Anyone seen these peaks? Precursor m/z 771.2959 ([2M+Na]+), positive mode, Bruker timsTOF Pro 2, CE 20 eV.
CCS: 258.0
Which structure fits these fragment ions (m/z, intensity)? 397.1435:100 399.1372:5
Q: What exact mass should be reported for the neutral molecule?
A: 374.1525
Q: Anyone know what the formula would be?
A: C17H22N6O2S
